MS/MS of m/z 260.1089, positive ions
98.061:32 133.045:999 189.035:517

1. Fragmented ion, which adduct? [M+H]+
2. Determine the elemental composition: C15H14FNO2
3. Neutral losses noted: C4H9N (pyrrolidine) to 189.035
4. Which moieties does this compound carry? amide; benzene ring; pyrrolidine; furan; aryl fluoride
5. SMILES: O=C(c1ccc(-c2ccccc2F)o1)N1CCCC1
6. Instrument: Bruker timsTOF Pro 2
7. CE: 40 eV
8. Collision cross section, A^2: 155.8
